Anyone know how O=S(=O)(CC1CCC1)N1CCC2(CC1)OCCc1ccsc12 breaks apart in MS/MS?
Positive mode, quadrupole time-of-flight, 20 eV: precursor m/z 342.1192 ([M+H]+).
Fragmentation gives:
342.121 <23>
324.110 <4>
278.158 <13>
210.096 <100>
195.102 <4>
194.098 <4>
192.085 <11>
190.069 <5>
181.069 <11>
175.058 <8>
163.059 <15>
152.054 <72>
147.081 <4>
123.027 <2>
111.027 <13>
